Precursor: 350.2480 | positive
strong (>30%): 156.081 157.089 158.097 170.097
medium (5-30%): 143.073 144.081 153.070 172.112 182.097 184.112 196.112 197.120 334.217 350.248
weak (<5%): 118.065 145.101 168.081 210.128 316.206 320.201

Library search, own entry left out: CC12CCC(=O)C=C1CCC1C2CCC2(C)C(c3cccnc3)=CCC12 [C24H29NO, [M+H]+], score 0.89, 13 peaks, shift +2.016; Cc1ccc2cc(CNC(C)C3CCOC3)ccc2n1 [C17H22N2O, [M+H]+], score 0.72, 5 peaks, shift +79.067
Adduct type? [M+H]+
Uncharged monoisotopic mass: 349.2406
Which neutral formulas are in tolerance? C24H31NO (+0.5 ppm), C16H35N3O3S (+2.3 ppm), C19H31F4N (+4.2 ppm); 8 CHNOPSFCl formulas within 5 ppm
Composition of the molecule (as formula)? C24H31NO
Which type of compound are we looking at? Androstane steroids
Annotation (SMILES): C12(C)CCC3C(CC=C4CC(O)CCC43C)C1CC=C2c1cccnc1
State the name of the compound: Abiraterone
Instrument: Orbitrap ID-X
Energy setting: NCE 75
